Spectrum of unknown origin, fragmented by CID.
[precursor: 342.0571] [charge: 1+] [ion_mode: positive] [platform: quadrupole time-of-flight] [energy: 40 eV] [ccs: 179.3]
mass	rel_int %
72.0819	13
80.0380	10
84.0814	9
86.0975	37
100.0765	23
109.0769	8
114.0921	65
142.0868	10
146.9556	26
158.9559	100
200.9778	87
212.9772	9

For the [M+H]+ case the neutral comes to 342.0571 - 1.0073 = 341.0498 Da.
Elemental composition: C12H16BrN5O2, +3.2 ppm, RDBE 7.
With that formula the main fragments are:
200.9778 C5H6BrN4+, loss of C7H11NO2
158.9559 C4H4BrN2+, loss of C8H13N3O2
146.9556 C3H4BrN2+, loss of C9H13N3O2
114.0921 C6H12NO+, loss of C6H5BrN4O
86.0975 C5H12N+, loss of C7H5BrN4O2
Verdict: CC1CN(C)CC(c2nc(Cn3cc(Br)cn3)no2)O1 (formula C12H16BrN5O2).
